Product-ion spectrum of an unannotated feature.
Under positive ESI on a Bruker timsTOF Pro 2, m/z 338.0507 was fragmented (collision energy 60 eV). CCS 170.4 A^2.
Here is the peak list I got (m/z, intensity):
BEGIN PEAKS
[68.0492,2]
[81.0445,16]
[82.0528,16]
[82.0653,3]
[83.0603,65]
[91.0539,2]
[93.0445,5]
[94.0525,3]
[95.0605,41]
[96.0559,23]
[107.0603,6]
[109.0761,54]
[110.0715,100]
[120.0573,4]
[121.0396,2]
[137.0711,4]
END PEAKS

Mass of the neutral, [M+H]+ basis: 338.0507 - 1.0073 = 337.0434 Da
The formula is C14H16BrN3O2 (+2.5 ppm, RDBE 8).
Going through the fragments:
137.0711 C7H9N2O+, loss of C7H8BrNO
120.0573 C6H6N3+, loss of C8H11BrO2
110.0715 C5H8N3+, loss of C9H9BrO2
96.0559 C4H6N3+, loss of C10H11BrO2
95.0605 C5H7N2+, loss of C9H10BrNO2
93.0445 C5H5N2+, loss of C9H12BrNO2
83.0603 C4H7N2+, loss of C10H10BrNO2
82.0528 C4H6N2+, loss of C10H11BrNO2
81.0445 C4H5N2+, loss of C10H12BrNO2
The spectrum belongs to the C14H16BrN3O2 compound CC(Oc1ccccc1Br)C(=O)NCc1ccnn1C.
Can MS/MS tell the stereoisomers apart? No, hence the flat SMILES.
